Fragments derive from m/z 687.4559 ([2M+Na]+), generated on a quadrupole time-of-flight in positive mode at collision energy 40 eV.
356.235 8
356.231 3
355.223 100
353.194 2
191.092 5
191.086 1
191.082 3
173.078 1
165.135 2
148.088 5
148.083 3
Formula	C17H28N6O
Precursor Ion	C34H56N12NaO2+
Fragments	355.223 C17H28N6NaO+
Smiles	CCc1cc(NC(=O)NC(C)c2cn(C(C)(C)C)nc2C)n(C)n1
